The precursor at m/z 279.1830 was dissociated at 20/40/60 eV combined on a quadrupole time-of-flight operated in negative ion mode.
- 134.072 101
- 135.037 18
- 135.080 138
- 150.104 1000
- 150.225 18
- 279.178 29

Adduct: [M-H]-
Candidate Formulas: C14H24N4O2 (+1.3 ppm), C12H29N2O3P (-4.7 ppm), C13H29ClN2O2 (-5.3 ppm), C13H28O6 (+6.0 ppm), C12H23F3N4 (+10.0 ppm); 7 CHNOPSFCl formulas within 10 ppm
Formula: C14H24N4O2
Precursor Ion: C14H23N4O2-
Rdbe: 5
Smiles: CCC(COC)NC(=O)Nc1cnc(C(C)(C)C)nc1
